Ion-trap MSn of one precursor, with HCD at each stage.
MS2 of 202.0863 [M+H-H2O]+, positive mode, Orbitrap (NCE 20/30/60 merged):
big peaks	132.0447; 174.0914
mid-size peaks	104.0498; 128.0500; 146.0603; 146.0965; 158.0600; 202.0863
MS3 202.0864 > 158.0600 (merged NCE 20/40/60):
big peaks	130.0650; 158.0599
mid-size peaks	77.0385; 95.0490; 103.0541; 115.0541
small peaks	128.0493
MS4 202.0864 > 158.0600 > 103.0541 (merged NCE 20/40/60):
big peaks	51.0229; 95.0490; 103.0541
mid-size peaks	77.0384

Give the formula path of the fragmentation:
C12H12NO2+ -(C2H4O)-> C10H8NO+ -(C2HNO)-> C8H7+
Q: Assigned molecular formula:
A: C12H13NO3
Q: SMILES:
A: O=C(O)CCC1Cc2ccccc2NC1=O
